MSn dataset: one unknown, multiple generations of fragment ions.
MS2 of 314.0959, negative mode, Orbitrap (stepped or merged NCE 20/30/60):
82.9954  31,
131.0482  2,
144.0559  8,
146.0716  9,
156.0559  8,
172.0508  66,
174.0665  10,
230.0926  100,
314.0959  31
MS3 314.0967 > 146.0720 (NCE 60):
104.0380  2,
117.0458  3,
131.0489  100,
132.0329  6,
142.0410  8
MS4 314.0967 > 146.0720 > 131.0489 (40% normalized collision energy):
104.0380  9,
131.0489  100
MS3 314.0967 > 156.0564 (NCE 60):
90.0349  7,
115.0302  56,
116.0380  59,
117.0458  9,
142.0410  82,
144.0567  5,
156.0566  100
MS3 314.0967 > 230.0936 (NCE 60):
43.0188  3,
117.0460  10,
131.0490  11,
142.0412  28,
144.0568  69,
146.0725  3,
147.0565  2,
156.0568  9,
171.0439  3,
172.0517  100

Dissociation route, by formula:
C16H16N3O2S- -(C8H8O2S)-> C8H8N3- -(CH3)-> C7H5N3-
C16H16N3O2S- -(C7H10O2S)-> C9H6N3-
C16H16N3O2S- -(C4H4S)-> C12H12N3O2-
ADDUCT	[M-H]-
FORMULA	C16H17N3O2S
SMILES	O=C(Cn1c(NCCCO)nc2ccccc21)c1cccs1
